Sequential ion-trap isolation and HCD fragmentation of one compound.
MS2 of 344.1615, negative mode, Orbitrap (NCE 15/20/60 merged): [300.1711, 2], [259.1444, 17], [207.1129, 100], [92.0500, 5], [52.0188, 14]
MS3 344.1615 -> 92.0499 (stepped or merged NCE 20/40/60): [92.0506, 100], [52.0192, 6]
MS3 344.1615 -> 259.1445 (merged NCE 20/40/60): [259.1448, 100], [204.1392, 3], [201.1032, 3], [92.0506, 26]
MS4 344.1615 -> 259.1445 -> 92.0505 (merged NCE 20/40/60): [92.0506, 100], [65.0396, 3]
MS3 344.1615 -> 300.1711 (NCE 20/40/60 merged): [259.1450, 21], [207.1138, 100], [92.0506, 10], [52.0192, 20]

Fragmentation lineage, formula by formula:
C18H22N3O4- -(C12H16N2O4)-> C6H6N-
C18H22N3O4- -(C3H3NO2)-> C15H19N2O2- -(C9H13NO2)-> C6H6N-
C18H22N3O4- -(CO2)-> C17H22N3O2-
What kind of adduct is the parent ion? [M-H]-. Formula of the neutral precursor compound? C18H23N3O4. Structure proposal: CC1(C)CC(NC(=O)C2CC(C(=O)O)=NN2c2ccccc2)CCO1.
